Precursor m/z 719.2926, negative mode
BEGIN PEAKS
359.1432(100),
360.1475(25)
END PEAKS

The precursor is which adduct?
[2M-H]-
Formula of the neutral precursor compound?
C19H24N2O3S
MS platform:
Bruker timsTOF Pro 2
Which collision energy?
40 eV
CCS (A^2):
258.3
